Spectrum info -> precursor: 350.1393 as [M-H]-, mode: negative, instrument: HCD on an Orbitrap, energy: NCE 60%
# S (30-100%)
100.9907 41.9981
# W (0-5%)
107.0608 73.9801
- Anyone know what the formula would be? C16H22ClN5O2
- What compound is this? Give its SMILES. Cc1cc(CC(=O)NC2CC(Cn3cc(Cl)cn3)CC2O)n(C)n1
